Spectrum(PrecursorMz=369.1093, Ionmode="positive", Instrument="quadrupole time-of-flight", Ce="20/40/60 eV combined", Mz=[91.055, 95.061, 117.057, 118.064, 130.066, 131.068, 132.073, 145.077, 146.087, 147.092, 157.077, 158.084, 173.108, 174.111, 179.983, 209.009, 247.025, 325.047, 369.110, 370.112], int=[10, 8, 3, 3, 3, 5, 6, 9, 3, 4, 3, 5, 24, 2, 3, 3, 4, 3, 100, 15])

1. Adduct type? [M+H]+
2. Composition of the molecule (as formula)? C17H16ClF3N4
3. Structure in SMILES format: Cn1nccc1C1=CC2CCC(C1)N2c1ncc(C(F)(F)F)cc1Cl
